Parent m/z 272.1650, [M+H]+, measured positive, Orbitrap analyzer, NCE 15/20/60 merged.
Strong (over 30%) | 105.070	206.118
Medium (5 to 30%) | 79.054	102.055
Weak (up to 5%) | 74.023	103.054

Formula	C17H21NO2
Rdbe	8
Groups	ester; tertiary amine; benzene ring; pyrrolidine
Smiles	C1=CC2CC1C(C(=O)OCC)N2C(C)c1ccccc1
